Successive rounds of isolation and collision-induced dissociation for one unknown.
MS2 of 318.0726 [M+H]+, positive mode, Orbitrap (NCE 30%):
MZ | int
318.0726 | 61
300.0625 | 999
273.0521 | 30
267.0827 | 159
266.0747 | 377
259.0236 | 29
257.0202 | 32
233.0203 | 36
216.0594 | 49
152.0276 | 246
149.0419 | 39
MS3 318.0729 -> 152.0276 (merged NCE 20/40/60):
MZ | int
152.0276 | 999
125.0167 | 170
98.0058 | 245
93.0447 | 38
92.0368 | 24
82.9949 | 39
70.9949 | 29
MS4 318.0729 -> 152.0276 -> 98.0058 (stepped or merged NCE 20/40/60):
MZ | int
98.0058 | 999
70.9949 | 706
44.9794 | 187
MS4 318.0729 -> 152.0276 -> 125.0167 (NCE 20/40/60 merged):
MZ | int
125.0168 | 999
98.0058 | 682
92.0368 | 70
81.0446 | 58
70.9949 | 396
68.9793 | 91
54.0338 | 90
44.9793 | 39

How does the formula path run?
C15H16N3OS2+ -(C9H10OS)-> C6H6N3S+ -(C2H2N2)-> C4H4NS+
C15H16N3OS2+ -(C9H10OS)-> C6H6N3S+ -(CHN)-> C5H5N2S+
{"formula": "C15H15N3OS2", "smiles": "OC(CNc1nc2cnccc2s1)(c1cccs1)C1CC1"}
